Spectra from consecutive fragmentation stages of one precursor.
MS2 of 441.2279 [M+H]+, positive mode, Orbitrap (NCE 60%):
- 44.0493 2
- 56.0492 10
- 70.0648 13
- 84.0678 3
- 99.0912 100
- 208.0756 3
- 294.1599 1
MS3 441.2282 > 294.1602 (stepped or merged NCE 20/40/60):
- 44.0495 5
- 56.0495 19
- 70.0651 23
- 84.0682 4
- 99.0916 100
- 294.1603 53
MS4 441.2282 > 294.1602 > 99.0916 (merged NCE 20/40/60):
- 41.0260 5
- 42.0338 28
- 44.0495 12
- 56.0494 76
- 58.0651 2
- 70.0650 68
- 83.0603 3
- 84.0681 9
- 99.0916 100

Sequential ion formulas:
C27H29N4O2+ -(C9H9NO)-> C18H20N3O+ -(C13H9NO)-> C5H11N2+
Q: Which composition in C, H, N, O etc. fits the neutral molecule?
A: C27H28N4O2
Q: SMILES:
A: O=C(NCCc1ccccc1)N1CCN(Cc2nc3cc(-c4ccccc4)ccc3o2)CC1
